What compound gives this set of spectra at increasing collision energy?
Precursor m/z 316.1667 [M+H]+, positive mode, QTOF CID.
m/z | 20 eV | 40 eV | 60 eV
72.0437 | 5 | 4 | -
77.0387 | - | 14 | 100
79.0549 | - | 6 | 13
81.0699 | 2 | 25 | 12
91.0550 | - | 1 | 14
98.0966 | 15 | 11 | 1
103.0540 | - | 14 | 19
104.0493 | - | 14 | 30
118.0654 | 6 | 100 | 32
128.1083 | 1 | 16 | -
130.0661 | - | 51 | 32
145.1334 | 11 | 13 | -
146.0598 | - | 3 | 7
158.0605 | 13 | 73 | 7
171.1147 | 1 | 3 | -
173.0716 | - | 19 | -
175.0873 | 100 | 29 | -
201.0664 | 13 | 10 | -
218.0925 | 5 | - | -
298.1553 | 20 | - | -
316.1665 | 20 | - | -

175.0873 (C10H11N2O+) dominates at low energy and 77.0387 (C6H5+) at high energy.
1. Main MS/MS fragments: 298.1553 C17H20N3O2+; 201.0664 C11H9N2O2+; 175.0873 C10H11N2O+; 173.0716 C10H9N2O+; 158.0605 C10H8NO+; 145.1334 C7H17N2O+; 130.0661 C9H8N+; 128.1083 C7H14NO+
2. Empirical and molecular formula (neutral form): C17H21N3O3
3. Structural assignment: C1CC(NC(=O)NCc2cc(-c3ccccc3)no2)CCC1O
